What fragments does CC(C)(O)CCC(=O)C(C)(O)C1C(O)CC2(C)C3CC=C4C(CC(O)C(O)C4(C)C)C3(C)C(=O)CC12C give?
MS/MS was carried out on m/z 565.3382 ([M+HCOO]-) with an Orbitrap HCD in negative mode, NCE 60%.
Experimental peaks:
- intense: 137.096 59.013 327.195 353.211 129.091 343.227 371.222 167.107
